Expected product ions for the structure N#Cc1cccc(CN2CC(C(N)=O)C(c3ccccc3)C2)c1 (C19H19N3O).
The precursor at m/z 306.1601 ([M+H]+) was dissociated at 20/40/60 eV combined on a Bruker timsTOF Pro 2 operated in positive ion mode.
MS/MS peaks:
89.040 22
91.055 4
115.055 6
116.051 94
117.071 10
127.055 17
129.071 6
144.082 6
172.077 4
189.103 3
261.139 2
289.134 67
306.160 100
CCS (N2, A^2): 179.0
